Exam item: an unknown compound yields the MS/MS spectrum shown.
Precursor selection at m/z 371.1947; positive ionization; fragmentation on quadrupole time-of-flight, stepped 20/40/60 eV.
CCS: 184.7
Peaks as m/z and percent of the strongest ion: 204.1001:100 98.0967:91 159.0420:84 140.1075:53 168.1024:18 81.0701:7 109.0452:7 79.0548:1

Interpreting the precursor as [M+H]+ gives M = 371.1947 - 1.0073, i.e. 370.1874 Da.
Of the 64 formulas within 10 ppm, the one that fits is C19H25F3N2O2 (+1.7 ppm, RDBE 7).
Fragment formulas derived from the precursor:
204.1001 C10H13F3N+, loss of C9H13NO2
168.1024 C9H14NO2+, loss of C10H12F3N
159.0420 C8H6F3+, loss of C11H20N2O2
140.1075 C8H14NO+, loss of C11H12F3NO
98.0967 C6H12N+, loss of C13H14F3NO2
Observed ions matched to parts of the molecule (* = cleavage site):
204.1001 *N(CC)Cc1ccc(C(F)(F)F)cc1
168.1024 *C(=O)C(CC1CCC1)NC(C)=O
159.0420 *Cc1ccc(C(F)(F)F)cc1
140.1075 *C(CC1CCC1)NC(C)=O
It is (2R)-3-cyclobutyl-2-acetamido-N-ethyl-N-{[4-(trifluoromethyl)phenyl]methyl}propanamide, C19H25F3N2O2; SMILES string c1cc(C(F)(F)F)ccc1CN(CC)C(=O)C(CC1CCC1)NC(C)=O.
